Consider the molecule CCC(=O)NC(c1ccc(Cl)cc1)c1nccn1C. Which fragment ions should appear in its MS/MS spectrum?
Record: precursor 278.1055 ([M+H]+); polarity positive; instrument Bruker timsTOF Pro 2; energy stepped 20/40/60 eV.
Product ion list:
mz	Relative intensity (%)
83.061	3
101.039	3
128.050	4
140.027	2
155.061	56
164.026	3
169.077	6
170.084	100
205.053	80
278.106	6
CCS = 164.1
